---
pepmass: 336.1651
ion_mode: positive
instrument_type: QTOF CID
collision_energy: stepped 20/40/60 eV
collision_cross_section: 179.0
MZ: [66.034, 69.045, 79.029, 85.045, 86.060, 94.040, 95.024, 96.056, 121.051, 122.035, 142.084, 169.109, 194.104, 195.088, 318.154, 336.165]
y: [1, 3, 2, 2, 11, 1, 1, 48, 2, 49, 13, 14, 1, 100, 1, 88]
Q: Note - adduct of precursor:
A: [M+H]+
Q: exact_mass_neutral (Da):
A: 335.1569
Q: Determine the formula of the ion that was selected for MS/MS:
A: C13H21F3N5O2+
Q: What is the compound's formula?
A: C13H20F3N5O2
Q: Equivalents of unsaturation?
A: 5
Q: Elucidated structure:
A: CCC(C)(NC(=O)Nc1ccn(CC(=O)N(C)C)n1)C(F)(F)F
